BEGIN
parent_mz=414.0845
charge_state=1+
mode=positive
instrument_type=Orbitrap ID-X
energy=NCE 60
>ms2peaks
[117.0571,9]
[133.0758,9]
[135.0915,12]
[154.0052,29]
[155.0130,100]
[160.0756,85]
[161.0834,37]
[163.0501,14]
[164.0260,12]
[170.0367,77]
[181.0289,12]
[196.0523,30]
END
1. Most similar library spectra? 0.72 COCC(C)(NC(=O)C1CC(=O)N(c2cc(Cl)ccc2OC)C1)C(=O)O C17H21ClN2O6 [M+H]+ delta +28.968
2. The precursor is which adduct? [M+H]+
3. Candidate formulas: C15H17Cl2N7O3 (+0.6 ppm), C20H16ClN3O5 (-1.5 ppm), C13H27Cl2FNO4PS (+3.1 ppm), C16H17F2N5O2S2 (-4.7 ppm), C21H12ClN7O (-4.8 ppm); 116 CHNOPSFCl formulas within 5 ppm
4. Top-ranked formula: C20H16ClN3O5
5. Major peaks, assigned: 196.0523 C10H11ClNO+, 170.0367 C8H9ClNO+, 164.0260 C9H7ClN+, 163.0501 C8H7N2O2+, 160.0756 C10H10NO+, 154.0052 C7H5ClNO+, 117.0571 C8H7N+
6. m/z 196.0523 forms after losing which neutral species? C10H6N2O4
7. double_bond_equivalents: 14
8. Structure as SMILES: COc1ccc(Cl)cc1N1CC(c2nc(-c3ccc4c(c3)OCO4)no2)CC1=O
